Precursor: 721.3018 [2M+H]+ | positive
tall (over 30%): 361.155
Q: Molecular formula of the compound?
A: C22H20N2O3
Q: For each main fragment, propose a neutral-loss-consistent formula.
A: 361.155 C22H21N2O3+
Q: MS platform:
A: Bruker timsTOF Pro 2
Q: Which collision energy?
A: 20 eV
Q: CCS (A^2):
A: 254.9
